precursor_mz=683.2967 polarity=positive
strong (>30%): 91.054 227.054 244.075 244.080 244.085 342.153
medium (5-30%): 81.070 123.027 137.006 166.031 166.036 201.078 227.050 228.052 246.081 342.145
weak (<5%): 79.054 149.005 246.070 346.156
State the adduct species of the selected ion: [2M+H]+
Which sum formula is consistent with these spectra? C20H23NO2S
Which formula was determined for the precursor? C40H47N2O4S2+
Assign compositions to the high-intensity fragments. 342.153 C20H24NO2S+; 244.080 C14H14NOS+; 227.054 C14H11OS+
Putative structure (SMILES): O=C(NC1CCC(O)CC1)c1ccc(SCc2ccccc2)cc1
MS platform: Bruker timsTOF Pro 2
Which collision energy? 60 eV
Collision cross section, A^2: 266.8
